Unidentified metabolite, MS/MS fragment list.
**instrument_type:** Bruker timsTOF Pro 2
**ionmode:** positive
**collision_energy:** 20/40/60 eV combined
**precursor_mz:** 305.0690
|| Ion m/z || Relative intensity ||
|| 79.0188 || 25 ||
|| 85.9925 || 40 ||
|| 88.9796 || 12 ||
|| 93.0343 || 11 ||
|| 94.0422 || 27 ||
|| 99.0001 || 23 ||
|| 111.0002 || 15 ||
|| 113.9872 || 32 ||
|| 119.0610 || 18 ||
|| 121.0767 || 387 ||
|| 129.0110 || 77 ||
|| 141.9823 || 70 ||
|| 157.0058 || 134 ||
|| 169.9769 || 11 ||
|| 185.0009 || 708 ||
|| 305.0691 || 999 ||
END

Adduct [M+H]+ -> M = 305.0690 - 1.0073 = 304.0617 Da
67 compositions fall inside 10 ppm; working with C15H13ClN2O3 (+0.8 ppm; RDBE 10).
So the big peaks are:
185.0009 C8H6ClO3+, loss of C7H8N2
157.0058 C7H6ClO2+, loss of C8H8N2O
141.9823 C6H3ClO2+, loss of C9H11N2O
129.0110 C6H6ClO+, loss of C9H8N2O2
121.0767 C7H9N2+, loss of C8H5ClO3
Best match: 2-chloro-6-methoxy-4-{1H,2H,3H-pyrrolo[3,2-c]pyridine-1-carbonyl}phenol (C15H13ClN2O3), SMILES COc1cc(C(=O)N2CCc3cnccc32)cc(Cl)c1O
